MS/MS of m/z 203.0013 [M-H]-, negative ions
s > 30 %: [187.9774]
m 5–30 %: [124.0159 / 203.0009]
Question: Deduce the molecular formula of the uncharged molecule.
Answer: C7H8O5S
Question: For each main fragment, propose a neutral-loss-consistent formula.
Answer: 187.9774 C6H4O5S-
Question: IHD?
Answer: 4
Question: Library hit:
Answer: 4-hydroxy-3-methoxybenzenesulfonic acid
Question: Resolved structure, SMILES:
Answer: c1(OC)cc(S(=O)(=O)O)ccc1O
Question: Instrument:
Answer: Orbitrap ID-X
Question: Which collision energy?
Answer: NCE 30
